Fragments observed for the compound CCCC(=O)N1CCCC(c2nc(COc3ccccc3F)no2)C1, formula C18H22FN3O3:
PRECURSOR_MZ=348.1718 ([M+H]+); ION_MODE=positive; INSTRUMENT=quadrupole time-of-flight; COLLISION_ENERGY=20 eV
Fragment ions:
# m/e	rel. int.	annotation
84.081	0.20	C5H10N+
110.060	0.12	C6H8NO+
112.076	0.45	C6H10NO+
120.045	0.08	C7H6NO+
147.056	0.13	C8H7N2O+
154.123	0.30	C9H16NO+
167.062	0.15	C8H8FN2O+
181.134	0.39
182.118	0.28
258.124	0.35	C14H16N3O2+
278.130	1.00	C14H17FN3O2+
348.172	0.79	C18H23FN3O3+
Ion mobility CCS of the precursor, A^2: 175.3
